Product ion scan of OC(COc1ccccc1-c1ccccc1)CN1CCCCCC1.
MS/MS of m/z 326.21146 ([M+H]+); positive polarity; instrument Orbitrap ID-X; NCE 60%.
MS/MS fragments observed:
**+++ (30-100%)** 58.06479 [C3H8N+],112.11154 [C7H14N+]
**++ (5-30%)** 55.05383 [C4H7+],98.09587 [C6H12N+],138.12723 [C9H16N+],155.08475 [C12H11+],165.06957 [C13H9+]
